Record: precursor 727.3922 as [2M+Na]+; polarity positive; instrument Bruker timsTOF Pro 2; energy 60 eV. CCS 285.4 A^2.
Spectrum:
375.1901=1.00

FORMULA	C19H24N6O
